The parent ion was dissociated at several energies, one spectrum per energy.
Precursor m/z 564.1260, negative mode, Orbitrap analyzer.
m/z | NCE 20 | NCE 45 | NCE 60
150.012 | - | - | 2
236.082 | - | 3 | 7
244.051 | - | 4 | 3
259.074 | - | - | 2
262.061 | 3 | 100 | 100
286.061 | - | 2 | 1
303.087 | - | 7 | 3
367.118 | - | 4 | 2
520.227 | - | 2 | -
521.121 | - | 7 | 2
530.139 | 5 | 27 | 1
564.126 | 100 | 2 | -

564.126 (C29H22N7O2S2-) is most intense at low collision energy but is overtaken by 262.061 (C15H8N3O2-) at high collision energy.
Adduct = [M-H]-
Fragments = 262.061 C15H8N3O2-
Formula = C29H23N7O2S2
Smiles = O=C(c1ccccc1)c1ccc2nc(NC(=O)c3csc(C4CCN(c5ncnc6ccsc56)CC4)n3)[nH]c2c1
